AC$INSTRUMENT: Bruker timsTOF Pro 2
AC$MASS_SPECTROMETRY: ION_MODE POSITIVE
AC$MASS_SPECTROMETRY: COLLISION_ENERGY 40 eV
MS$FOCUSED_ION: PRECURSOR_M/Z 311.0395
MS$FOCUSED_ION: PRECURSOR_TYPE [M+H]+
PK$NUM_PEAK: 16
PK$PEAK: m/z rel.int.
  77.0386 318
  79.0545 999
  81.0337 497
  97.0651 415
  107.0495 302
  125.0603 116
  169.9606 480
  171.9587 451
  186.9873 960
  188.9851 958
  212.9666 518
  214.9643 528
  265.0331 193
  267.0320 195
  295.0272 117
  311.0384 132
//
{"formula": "C13H15BrN2O2", "groups": "amide, pyridine, aryl bromide", "smiles": "Cc1cc(Br)cnc1NC(=O)C1CC2CCC1O2"}
